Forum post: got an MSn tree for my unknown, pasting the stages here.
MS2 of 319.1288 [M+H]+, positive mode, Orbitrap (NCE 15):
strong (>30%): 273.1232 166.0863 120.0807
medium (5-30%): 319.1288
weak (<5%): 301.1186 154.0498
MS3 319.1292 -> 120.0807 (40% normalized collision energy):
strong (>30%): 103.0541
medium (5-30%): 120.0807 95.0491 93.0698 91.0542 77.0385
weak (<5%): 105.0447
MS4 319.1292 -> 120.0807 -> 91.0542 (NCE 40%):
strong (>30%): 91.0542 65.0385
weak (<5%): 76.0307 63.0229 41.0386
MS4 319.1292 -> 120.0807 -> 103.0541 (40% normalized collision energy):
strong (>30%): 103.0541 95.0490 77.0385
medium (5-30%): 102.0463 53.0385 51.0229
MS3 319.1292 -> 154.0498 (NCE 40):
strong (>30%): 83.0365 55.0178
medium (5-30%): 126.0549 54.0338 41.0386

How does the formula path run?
C16H19N2O5+ -(C8H9NO5)-> C8H10N+ -(CH3N)-> C7H7+
C16H19N2O5+ -(C8H9NO5)-> C8H10N+ -(H3N)-> C8H7+
C16H19N2O5+ -(C9H11NO2)-> C7H8NO3+
1. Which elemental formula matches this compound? C16H18N2O5
2. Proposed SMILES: COc1cc(CCC(=O)NC(Cc2ccccc2)C(=O)O)on1
